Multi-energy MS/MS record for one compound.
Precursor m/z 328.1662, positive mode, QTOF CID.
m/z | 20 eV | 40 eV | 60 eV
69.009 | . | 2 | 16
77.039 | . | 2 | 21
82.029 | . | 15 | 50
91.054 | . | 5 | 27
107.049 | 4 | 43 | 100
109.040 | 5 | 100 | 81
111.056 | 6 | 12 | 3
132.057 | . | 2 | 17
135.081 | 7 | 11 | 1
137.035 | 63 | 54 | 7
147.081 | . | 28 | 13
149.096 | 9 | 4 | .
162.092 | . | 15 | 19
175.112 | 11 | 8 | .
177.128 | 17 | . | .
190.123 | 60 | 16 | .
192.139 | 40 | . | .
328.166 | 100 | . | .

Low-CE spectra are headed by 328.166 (C18H22N3O3+); high-CE spectra are headed by 107.049 (C7H7O+).
{"adduct": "[M+H]+", "fragments": "192.139 C12H18NO+; 190.123 C12H16NO+; 177.128 C12H17O+; 175.112 C12H15O+; 162.092 C10H12NO+; 147.081 C10H11O+; 137.035 C6H5N2O2+; 135.081 C9H11O+", "formula": "C18H21N3O3", "smiles": "CCOc1ccc(C2CCCN2C(=O)Cn2cccnc2=O)cc1"}
